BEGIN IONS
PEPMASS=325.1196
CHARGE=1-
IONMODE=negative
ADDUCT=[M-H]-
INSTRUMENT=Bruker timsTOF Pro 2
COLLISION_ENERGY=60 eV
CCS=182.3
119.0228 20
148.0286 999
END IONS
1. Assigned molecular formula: C18H18N2O4
2. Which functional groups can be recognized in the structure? methoxy, aniline nitrogen, benzene ring
3. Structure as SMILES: COc1cc(CNc2ccc3oc(=O)[nH]c3c2)c2c(c1)CC(C)O2
